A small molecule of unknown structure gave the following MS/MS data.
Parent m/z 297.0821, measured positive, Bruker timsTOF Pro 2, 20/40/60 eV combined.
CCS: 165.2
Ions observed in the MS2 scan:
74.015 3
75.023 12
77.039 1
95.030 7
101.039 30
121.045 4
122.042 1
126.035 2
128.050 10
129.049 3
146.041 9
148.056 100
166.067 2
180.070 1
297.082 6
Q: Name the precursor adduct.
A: [M+H]+
Q: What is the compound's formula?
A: C12H13FN4O2S
Q: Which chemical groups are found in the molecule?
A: sulfonamide; benzene ring; aryl fluoride
Q: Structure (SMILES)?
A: O=S(=O)(NCc1cn(-c2ccc(F)cc2)nn1)C1CC1
